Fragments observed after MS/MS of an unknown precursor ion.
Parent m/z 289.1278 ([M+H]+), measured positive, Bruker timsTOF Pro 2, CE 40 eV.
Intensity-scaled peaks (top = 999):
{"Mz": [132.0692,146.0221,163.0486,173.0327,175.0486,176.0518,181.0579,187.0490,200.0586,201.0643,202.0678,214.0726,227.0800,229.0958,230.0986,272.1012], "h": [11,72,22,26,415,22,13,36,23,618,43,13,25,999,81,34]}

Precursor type [M+H]+; M(neutral) = 289.1278 - 1.0073 = 288.1205 Da.
31 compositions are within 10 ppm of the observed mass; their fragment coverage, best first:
C12H15F3N4O +2.5 ppm, 96%
C7H21FN6OS2 +1.0 ppm, 95%
C10H12N10O +3.4 ppm, 88%
Formula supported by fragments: C12H15F3N4O, +2.5 ppm, RDBE 6.
Assigned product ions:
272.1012 C12H13F3N3O+, loss of ammonia (H3N)
229.0958 C11H12F3N2+, loss of CH4N2O
201.0643 C9H8F3N2+, loss of C3H8N2O
187.0490 C8H6F3N2+, loss of C4H10N2O
175.0486 C7H6F3N2+, loss of C5H10N2O
146.0221 C6H3F3N+, loss of C6H13N3O
Verdict: NC(=O)N1CCCC(Nc2ccc(C(F)(F)F)cn2)C1 (formula C12H15F3N4O).
